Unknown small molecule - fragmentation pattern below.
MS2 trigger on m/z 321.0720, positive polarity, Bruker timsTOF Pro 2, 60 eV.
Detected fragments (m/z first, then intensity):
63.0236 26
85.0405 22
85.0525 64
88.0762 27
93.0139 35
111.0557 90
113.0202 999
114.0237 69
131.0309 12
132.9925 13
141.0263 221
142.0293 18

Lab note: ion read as [M+H]+, so M = 321.0720 - 1.0073 = 320.0647 Da.
For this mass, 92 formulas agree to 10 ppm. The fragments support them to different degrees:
C10H8F4N6O2 +0.7 ppm, 100%
C11H12F3N4O2P -0.9 ppm, 100%
C12H14F2N2O4S +1.5 ppm, 100%
While C12H14F2N2O4S and C10H8F4N6O2 explain an equal share of the peaks, the assignment goes to C12H14F2N2O4S (+1.5 ppm, RDBE 6).
Major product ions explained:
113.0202 C6H3F2+, loss of C6H12N2O4S
111.0557 C5H7N2O+, loss of C7H8F2O3S
93.0139 C6H2F+, loss of C6H13FN2O4S
85.0525 C4H7NO+, loss of C8H8F2NO3S
Structural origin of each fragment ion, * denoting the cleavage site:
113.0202 *c1ccc(F)c(F)c1
111.0557 *CCN1CN(*)CC1=O
85.0525 *CN(*)CCOC
The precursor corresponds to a C12H14F2N2O4S species with structure c1(S(=O)(=O)N2CC(=O)N(CCOC)C2)ccc(F)c(F)c1.
